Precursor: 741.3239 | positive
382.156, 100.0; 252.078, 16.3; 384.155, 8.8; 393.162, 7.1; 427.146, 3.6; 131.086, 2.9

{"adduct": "[2M+Na]+", "neutral_mass": "359.1667", "formula": "C19H25N3O2S", "smiles": "Cc1ccc2c(c1)CCC2NS(=O)(=O)c1cnn(C2CCCCC2)c1", "name": "1-cyclohexyl-N-(5-methyl-2,3-dihydro-1H-inden-1-yl)-1H-pyrazole-4-sulfonamide", "instrument": "Bruker timsTOF Pro 2", "collision_energy": "20/40/60 eV combined", "ccs": "283.0"}
